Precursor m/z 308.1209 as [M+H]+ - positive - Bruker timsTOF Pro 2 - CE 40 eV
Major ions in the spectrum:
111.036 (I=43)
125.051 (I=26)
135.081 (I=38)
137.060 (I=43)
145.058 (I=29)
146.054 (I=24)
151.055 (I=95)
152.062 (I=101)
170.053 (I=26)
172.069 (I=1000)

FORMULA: C15H15F2N3O2
SMILES: COc1ccc2c(c1)OCCN(c1nccc(C(F)F)n1)C2
